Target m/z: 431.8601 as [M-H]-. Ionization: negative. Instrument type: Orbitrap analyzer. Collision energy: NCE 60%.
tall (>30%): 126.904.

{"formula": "C9H9I2NO3", "np_class": "Amino acids and Peptides / Small peptides / Aminoacids", "smiles": "c1(I)cc(CC(N)C(=O)O)cc(I)c1O", "name": "3,5-Diiodo-L-tyrosine", "main_genus": "Homo"}
